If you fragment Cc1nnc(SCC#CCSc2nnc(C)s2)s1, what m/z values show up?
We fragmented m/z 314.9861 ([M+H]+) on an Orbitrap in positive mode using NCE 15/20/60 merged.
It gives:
66.0335 (5.7)
84.0025 (34.7)
85.0103 (7.9)
98.0056 (24.7)
114.9668 (5.2)
139.0324 (3.6)
141.9778 (6.8)
142.9858 (8.5)
183.0045 (100.0)
184.0123 (10.8)
214.9767 (30.1)
314.9862 (3.9)
